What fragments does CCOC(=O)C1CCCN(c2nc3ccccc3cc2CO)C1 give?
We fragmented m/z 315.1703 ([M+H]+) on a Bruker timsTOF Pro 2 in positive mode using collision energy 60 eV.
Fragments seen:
{(82.065, 3)  (115.055, 73)  (116.050, 23)  (130.065, 5)  (140.050, 24)  (142.066, 100)  (157.084, 4)  (158.085, 8)  (167.073, 4)  (169.076, 9)  (180.081, 8)  (181.076, 27)  (181.089, 4)  (182.084, 25)  (195.092, 17)  (196.100, 8)  (197.108, 60)  (209.108, 4)  (223.123, 12)}
Ion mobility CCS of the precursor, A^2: 173.2
